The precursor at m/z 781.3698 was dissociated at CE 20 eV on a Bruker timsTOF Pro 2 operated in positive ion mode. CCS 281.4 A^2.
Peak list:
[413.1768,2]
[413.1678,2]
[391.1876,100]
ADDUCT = [2M+H]+
NEUTRAL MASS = 390.1804
FORMULA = C21H22N6O2
FRAGMENTS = 391.1876 C21H23N6O2+
